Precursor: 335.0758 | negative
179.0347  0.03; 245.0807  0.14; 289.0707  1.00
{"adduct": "[M+HCOO]-", "candidate_formulas": "C7H17F2N4O2PS (-0.7 ppm), C14H9F3N4 (-1.2 ppm), C10H15ClN4O4 (-2.0 ppm), C9H15FN6S2 (-2.6 ppm), C15H14O6 (-5.0 ppm); 26 CHNOPSFCl formulas within 5 ppm", "formula": "C15H14O6", "precursor_ion": "C16H15O8-", "np_class": "Shikimates and Phenylpropanoids > Flavonoids > Flavan-3-ols", "smiles": "C1c2c(O)cc(O)cc2OC(c2ccc(O)c(O)c2)C1O", "name": "(+)-catechin", "reported_from": "Camellia sinensis, Vitis vinifera, Malus pumila, among others", "instrument": "Orbitrap ID-X", "collision_energy": "20% (normalized)"}
